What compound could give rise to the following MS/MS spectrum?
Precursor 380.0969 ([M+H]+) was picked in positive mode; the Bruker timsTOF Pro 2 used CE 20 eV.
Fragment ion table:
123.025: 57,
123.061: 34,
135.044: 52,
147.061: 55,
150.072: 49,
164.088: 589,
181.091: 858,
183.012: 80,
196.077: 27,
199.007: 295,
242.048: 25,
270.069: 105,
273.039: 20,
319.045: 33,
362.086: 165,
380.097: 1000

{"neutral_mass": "379.0890", "precursor_ion": "C18H19FNO5S+", "fragments": "362.086 C18H17FNO4S+, 319.045 C16H12FO4S+, 164.088 C10H11FN+, 150.072 C9H9FN+, 147.061 C10H8F+, 135.044 C8H7O2+, 123.061 C8H8F+, 123.025 C7H4FO+", "neutral_losses": "H2O (water) to 362.086", "formula": "C18H18FNO5S", "rdbe": "10", "groups": "sulfonamide, benzene ring, morpholine, aryl fluoride", "smiles": "O=S(=O)(c1ccc2c(c1)OCCO2)N1CCOC(c2ccc(F)cc2)C1"}
